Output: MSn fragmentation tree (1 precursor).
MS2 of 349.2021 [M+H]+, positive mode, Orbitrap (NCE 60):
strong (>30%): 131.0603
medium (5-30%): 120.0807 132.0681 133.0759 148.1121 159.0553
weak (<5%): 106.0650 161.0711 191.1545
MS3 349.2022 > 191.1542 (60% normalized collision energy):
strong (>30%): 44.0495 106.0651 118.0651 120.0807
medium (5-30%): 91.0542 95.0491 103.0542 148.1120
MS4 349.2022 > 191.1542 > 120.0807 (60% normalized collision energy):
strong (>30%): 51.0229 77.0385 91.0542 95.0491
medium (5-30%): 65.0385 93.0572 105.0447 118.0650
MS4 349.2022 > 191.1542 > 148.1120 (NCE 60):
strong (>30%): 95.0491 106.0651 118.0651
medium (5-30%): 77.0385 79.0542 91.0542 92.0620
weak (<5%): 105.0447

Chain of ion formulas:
C21H25N4O+ -(C9H6N2O)-> C12H19N2+ -(C4H9N)-> C8H10N+
C21H25N4O+ -(C9H6N2O)-> C12H19N2+ -(C2H5N)-> C10H14N+
{"formula": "C21H24N4O", "smiles": "CCC1CN(c2ccccc2)CCN1C(=O)Cc1c[nH]c2ncccc12", "name": "1-(2-ethyl-4-phenylpiperazin-1-yl)-2-{1H-pyrrolo[2,3-b]pyridin-3-yl}ethan-1-one"}
